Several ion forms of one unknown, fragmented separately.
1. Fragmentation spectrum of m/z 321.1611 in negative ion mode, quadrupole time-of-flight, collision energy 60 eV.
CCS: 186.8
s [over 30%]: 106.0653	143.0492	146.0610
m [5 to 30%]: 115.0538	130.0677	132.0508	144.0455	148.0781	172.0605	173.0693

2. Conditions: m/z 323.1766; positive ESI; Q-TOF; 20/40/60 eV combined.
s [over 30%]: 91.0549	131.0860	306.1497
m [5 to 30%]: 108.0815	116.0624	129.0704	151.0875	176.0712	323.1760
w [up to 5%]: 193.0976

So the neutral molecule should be 322.1684 from 321.1611 as [M-H]-; 322.1693 from 323.1766 as [M+H]+.
Give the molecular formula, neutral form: C20H22N2O2. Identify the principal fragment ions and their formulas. from the [M+H]+ precursor, 306.1497 C20H20NO2+; 176.0712 C10H10NO2+; 131.0860 C10H11+; 116.0624 C9H8+; 91.0549 C7H7+. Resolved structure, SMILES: c1cccc2c1CCCC2CC(=O)Nc1cccc(C(N)=O)c1C. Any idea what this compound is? 2-methyl-3-[2-(1,2,3,4-tetrahydronaphthalen-1-yl)acetamido]benzamide.
